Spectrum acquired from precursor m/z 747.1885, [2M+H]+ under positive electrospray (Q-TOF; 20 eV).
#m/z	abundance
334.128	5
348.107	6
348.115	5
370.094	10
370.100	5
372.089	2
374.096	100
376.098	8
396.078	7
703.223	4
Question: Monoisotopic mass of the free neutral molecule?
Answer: 373.0896
Question: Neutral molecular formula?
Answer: C18H16FN3O3S
